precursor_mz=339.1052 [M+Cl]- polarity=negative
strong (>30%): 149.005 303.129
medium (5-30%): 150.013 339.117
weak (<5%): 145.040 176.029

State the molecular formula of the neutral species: C15H20N4OS. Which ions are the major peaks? 303.129 C15H19N4OS-, 150.013 C6H4N3S-, 149.005 C6H3N3S-. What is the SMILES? c1cc2sc(NC3CCN(C4CCOCC4)C3)nc2cn1. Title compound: 1-(oxan-4-yl)-N-{[1,3]thiazolo[4,5-c]pyridin-2-yl}pyrrolidin-3-amine. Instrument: Orbitrap ID-X, MSn scans merged into one pseudo-MS2. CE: stepped or merged NCE 15/20/40/60.
